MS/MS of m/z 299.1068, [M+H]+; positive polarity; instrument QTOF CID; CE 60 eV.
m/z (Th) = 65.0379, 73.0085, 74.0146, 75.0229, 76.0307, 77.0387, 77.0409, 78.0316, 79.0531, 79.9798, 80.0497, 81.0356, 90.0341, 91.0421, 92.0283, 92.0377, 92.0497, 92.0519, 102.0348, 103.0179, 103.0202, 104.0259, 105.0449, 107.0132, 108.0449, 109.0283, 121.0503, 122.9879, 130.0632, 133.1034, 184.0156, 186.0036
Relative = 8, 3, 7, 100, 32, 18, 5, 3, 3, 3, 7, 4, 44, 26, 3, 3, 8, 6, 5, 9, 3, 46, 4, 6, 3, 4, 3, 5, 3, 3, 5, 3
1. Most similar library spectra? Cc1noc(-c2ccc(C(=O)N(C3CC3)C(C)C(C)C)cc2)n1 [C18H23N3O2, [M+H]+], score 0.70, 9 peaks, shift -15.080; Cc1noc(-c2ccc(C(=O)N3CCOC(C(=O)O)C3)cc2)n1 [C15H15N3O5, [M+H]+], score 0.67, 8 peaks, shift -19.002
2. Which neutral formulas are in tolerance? C13H16ClFN4O (-0.5 ppm), C8H13F3N6O3 (-2.0 ppm), C13H18N2O4S (+2.7 ppm), C12H20ClFO5 (+4.0 ppm), C12H21Cl2FN2O (-6.6 ppm); 42 CHNOPSFCl formulas within 10 ppm
3. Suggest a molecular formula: C13H18N2O4S
4. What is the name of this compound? 3-(cyclopentylsulfamoyl)-N-methoxybenzamide
5. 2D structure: CONC(=O)c1cccc(S(=O)(=O)NC2CCCC2)c1
